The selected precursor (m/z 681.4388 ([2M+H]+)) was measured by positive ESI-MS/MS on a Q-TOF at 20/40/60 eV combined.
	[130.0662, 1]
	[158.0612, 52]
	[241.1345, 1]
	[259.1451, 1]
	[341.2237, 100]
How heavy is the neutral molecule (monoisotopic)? 340.2151
Predicted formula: C21H28N2O2
Q: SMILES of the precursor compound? Cn1ccc2c(C(=O)N3CCC(OC4CCCCC4)CC3)cccc21
